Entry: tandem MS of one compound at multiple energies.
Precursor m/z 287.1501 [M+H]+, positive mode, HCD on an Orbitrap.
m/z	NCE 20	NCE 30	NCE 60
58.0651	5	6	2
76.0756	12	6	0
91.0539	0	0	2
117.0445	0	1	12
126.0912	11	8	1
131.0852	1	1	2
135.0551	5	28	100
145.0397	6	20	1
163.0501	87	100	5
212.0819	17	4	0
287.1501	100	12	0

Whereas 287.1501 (C15H19N4O2+) is the most intense fragment under gentle conditions, 135.0551 (C7H7N2O+) prevails under harsh ones.
1. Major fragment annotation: 212.0819 C12H10N3O+, 145.0397 C8H5N2O+, 135.0551 C7H7N2O+, 126.0912 C7H12NO+, 117.0445 C7H5N2+, 76.0756 C3H10NO+
2. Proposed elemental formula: C15H18N4O2
3. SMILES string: CN1CCOC2CN(C(=O)c3ccc4cc[nH]c4n3)CC21
